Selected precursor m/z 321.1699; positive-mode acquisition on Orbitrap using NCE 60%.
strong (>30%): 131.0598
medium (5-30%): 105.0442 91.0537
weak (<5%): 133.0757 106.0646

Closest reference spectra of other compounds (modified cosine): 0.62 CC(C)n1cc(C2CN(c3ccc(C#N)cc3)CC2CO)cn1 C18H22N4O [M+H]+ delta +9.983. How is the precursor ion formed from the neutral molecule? [M+H]+. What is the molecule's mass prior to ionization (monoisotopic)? 320.1637. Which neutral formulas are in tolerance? C12H17FN10 (+1.4 ppm), C16H26F2O2S (+1.5 ppm), C19H20N4O (-3.4 ppm), C13H25ClN4O3 (+3.5 ppm); 15 CHNOPSFCl formulas within 5 ppm. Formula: C19H20N4O. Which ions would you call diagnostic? 91.0537 = benzyl/tropylium. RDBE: 12. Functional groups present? lactam, tertiary amine, benzene ring, pyridine, piperazine, imidazole. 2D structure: O=C1CN(Cc2cn3ccccc3n2)CCN1Cc1ccccc1.
